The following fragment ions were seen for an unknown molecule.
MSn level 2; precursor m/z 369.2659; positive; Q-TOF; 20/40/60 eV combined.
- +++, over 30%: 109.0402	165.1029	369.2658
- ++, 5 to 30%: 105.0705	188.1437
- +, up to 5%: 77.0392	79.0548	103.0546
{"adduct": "[M+H]+", "formula": "C22H32N4O", "smiles": "CCC(C)n1ncc(C(=O)NC2CCN(Cc3cccc(C)c3)CC2)c1C"}
